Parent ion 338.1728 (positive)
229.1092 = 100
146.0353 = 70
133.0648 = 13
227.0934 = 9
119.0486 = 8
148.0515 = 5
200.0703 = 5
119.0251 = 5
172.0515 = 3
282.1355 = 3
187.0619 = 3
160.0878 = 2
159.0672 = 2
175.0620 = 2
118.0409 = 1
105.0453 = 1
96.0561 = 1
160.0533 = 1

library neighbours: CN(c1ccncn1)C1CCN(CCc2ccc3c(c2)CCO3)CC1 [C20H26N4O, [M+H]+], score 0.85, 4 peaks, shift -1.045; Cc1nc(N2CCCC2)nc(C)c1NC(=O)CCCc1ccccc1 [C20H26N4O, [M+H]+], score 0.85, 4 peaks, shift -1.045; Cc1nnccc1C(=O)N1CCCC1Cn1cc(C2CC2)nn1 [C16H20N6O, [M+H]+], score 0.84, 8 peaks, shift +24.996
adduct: [M+H]+
neutral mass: 337.1651
formula: C17H19N7O
smiles: O=C(c1ccc2nncn2c1)N1CCCC1Cn1cc(C2CC2)nn1
instrument: Bruker timsTOF Pro 2
collision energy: 40 eV
ccs: 181.0
